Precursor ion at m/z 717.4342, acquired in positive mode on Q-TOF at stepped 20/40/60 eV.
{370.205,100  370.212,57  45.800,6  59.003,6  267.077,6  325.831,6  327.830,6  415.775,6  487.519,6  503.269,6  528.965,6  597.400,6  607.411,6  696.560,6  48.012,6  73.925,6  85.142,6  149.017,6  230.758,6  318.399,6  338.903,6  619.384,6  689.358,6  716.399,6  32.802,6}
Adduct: [2M+Na]+
Formula: C19H29N3O3
Smiles: COc1ccc(C2CC2NC(=O)NCC(C)(C)N2CCOCC2)cc1
